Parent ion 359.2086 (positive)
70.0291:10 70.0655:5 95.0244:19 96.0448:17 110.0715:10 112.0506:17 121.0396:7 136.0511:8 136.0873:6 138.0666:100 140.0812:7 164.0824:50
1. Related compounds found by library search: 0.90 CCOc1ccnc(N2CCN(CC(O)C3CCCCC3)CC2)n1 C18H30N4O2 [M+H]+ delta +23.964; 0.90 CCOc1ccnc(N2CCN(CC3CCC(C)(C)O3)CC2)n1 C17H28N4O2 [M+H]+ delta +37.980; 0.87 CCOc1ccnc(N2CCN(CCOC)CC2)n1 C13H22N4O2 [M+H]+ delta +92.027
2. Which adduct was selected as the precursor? [M+H]+
3. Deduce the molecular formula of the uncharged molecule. C19H26N4O3
4. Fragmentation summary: 164.0824 C8H10N3O+, 138.0666 C6H8N3O+, 110.0715 C5H8N3+, 95.0244 C4H3N2O+, 70.0291 C3H4NO+
5. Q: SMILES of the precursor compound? CCOc1ccnc(N2CCN(CCOc3ccccc3OC)CC2)n1
6. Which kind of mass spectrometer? Bruker timsTOF Pro 2
7. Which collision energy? 60 eV
8. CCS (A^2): 189.6
